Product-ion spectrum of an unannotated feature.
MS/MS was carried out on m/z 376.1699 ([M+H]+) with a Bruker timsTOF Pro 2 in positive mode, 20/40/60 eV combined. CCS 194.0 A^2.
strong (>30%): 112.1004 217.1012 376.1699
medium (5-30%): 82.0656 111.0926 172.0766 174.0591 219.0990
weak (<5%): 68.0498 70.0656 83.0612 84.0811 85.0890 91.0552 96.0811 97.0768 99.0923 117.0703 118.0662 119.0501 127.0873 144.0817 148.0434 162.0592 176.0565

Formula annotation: C19H25N3O3S. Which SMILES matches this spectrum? Cc1ccc(-c2cc(CN3CCCN(S(=O)(=O)C4CC4)CC3)on2)cc1.
